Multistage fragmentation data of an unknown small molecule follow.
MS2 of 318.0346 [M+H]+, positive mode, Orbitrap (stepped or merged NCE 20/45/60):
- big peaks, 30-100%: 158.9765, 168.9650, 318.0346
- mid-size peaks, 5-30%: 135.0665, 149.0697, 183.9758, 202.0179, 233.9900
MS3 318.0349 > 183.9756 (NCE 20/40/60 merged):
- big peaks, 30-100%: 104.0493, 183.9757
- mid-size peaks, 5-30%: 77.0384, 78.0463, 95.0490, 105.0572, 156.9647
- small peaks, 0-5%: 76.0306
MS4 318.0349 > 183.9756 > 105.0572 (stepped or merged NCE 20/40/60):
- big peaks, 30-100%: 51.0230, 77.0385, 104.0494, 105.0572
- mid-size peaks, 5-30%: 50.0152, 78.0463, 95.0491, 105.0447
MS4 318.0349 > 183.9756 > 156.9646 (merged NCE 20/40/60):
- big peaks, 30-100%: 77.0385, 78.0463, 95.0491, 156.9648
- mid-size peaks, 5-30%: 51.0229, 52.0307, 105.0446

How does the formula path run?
C13H13BrN5+ -(C6H6N4)-> C7H7BrN+ -(Br)-> C7H7N+
C13H13BrN5+ -(C6H6N4)-> C7H7BrN+ -(CHN)-> C6H6Br+
formula	C13H12BrN5
smiles	n12nc(NCc3ccc(Br)cc3)ccc1nnc2C
